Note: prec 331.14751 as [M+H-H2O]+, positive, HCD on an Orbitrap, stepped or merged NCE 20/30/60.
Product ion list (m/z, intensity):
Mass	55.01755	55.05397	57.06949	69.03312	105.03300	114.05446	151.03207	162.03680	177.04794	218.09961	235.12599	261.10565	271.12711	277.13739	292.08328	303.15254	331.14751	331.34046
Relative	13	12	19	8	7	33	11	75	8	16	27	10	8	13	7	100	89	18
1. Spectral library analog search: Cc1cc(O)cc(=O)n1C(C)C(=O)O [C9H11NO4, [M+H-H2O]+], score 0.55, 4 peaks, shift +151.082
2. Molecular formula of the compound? C18H24N2O3S
3. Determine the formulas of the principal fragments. 303.15254 C17H23N2OS+; 162.03680 C9H8NS+; 114.05446 C5H8NO2+
4. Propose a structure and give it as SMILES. CC(C)(C)C1CCc2c(sc(NC(=O)CCCC(=O)O)c2C#N)C1
